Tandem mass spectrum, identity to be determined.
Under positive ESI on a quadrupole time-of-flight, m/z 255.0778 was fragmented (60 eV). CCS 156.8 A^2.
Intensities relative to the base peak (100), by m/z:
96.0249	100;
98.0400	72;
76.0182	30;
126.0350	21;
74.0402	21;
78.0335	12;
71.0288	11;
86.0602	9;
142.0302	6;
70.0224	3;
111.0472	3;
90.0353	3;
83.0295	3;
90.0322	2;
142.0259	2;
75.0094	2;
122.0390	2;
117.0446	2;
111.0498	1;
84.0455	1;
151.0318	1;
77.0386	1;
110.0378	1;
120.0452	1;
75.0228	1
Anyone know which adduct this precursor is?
[M+H]+
Calculated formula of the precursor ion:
C11H12FN2O4+
Fragment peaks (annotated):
126.0350 C6H5FNO+, 98.0400 C5H5FN+, 96.0249 C5H3FN+, 86.0602 C4H8NO+, 78.0335 C5H4N+, 76.0182 C5H2N+
State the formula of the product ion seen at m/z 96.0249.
C5H3FN+
Composition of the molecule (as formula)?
C11H11FN2O4
SMILES:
O=C(O)C1COCCN1C(=O)c1cncc(F)c1
Assigned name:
4-(5-fluoropyridine-3-carbonyl)morpholine-3-carboxylic acid
